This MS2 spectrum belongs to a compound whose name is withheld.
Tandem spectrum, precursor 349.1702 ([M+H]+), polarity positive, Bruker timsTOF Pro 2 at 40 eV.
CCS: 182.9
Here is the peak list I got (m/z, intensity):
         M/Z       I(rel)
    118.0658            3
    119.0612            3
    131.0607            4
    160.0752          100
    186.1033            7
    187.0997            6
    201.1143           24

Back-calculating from [M+H]+, 349.1702 - 1.0073 yields a neutral mass of 348.1629 Da.
Q: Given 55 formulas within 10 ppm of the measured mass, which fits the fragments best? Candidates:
C17H21F5N2 +1.2 ppm, 100%
C12H19F3N8O -1.3 ppm, 100%
C15H18F2N8 +1.9 ppm, 100%
C22H21FN2O -2.5 ppm, 100%
C17H24N4O2S +2.7 ppm, 100%
Fragment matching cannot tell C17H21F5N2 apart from C17H24N4O2S; the correct formula is C17H24N4O2S (+2.7 ppm, RDBE 8).
Which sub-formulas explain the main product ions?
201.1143 C11H13N4+, loss of C6H12O2S
186.1033 C11H12N3+, loss of C6H13NO2S
Matched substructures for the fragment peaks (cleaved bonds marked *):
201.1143 *Nc1ccccc1-c1nncn1C(C)C
186.1033 *c1ccccc1-c1nncn1C(C)C
Compound: 1-cyclopentyl-N-{2-[4-(propan-2-yl)-4H-1,2,4-triazol-3-yl]phenyl}methanesulfonamide. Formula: C17H24N4O2S. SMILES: CC(C)n1cnnc1-c1ccccc1NS(=O)(=O)CC1CCCC1.
